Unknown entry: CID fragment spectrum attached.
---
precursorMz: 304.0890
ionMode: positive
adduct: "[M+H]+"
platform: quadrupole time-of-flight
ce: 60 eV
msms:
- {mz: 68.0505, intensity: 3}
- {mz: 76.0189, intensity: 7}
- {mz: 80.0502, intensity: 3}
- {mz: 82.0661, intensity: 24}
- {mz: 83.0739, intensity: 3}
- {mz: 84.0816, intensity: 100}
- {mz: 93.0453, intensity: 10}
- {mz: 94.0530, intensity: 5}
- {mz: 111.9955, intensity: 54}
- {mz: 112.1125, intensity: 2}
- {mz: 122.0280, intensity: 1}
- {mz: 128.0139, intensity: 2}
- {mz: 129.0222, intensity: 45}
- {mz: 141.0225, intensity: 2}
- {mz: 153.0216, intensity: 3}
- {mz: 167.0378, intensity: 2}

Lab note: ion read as [M+H]+, so M = 304.0890 - 1.0073 = 303.0817 Da.
Elemental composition C12H18ClN3O2S (+3.0 ppm, RDBE 5), picked from 52 formulas within 10 ppm.
So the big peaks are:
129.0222 C5H6ClN2+, loss of C7H13NO2S
111.9955 C5H3ClN+, loss of C7H16N2O2S
94.0530 C5H6N2+, loss of C7H13ClNO2S
93.0453 C5H5N2+, loss of C7H14ClNO2S
84.0816 C5H10N+, loss of C7H9ClN2O2S; tetrahydropyridinium (piperidine type)
82.0661 C5H8N+, loss of C7H11ClN2O2S
76.0189 C5H2N+, loss of C7H17ClN2O2S
Fragment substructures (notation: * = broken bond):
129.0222 *Nc1ccc(Cl)cn1
111.9955 *c1ccc(Cl)cn1
94.0530 *Nc1ccc(*)cn1
93.0453 *Nc1ccc(*)cn1
On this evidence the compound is 5-chloro-N-[1-(ethanesulfonyl)piperidin-4-yl]pyridin-2-amine (C12H18ClN3O2S), SMILES CCS(=O)(=O)N1CCC(Nc2ccc(Cl)cn2)CC1.
